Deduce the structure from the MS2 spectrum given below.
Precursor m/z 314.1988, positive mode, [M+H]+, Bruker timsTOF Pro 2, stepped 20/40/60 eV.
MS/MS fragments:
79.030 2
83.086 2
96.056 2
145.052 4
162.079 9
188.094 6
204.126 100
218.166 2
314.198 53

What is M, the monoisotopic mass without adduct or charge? 313.1903. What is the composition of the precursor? C17H24N5O+. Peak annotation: 204.126 C10H14N5+; 188.094 C9H10N5+; 162.079 C7H8N5+; 145.052 C7H5N4+. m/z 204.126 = C10H14N5+. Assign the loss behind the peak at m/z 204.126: C7H10O. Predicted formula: C17H23N5O. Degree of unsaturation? 9. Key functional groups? amide; pyrazole; pyrimidine. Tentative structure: CC(C)c1cc(NC(=O)C2CC(C)(C)C2)n(-c2ncccn2)n1. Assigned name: 3,3-dimethyl-N-[3-(propan-2-yl)-1-(pyrimidin-2-yl)-1H-pyrazol-5-yl]cyclobutane-1-carboxamide.
